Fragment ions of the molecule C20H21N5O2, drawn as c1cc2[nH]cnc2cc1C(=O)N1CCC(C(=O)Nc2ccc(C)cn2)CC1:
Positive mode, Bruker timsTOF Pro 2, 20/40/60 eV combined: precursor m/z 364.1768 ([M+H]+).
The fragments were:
HIGH (> 30 %):
145.040	117.045	364.178
MID (5–30 %):
90.034	256.108	109.076
LOW (≤ 5 %):
220.145	112.076
